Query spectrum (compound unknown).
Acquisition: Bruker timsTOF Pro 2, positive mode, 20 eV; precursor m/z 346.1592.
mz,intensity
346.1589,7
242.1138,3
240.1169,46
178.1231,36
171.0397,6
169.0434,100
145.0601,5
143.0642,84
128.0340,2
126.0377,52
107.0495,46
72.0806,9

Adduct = [M+H]+
Neutral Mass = 345.1511
Precursor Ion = C18H24N3O2S+
Fragments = 240.1169 C11H18N3OS+; 178.1231 C11H16NO+; 169.0434 C7H9N2OS+; 143.0642 C6H11N2S+; 126.0377 C6H8NS+; 107.0495 C7H7O+; 72.0806 C4H10N+
Diagnostic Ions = 107.0495 = hydroxybenzyl
Formula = C18H23N3O2S
Rdbe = 9
Groups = phenol; urea; benzene ring; thiazole
Smiles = Cc1csc(C(C)NC(=O)N(Cc2ccc(O)cc2)CC2CC2)n1
Name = 1-(cyclopropylmethyl)-1-[(4-hydroxyphenyl)methyl]-3-[1-(4-methyl-1,3-thiazol-2-yl)ethyl]urea
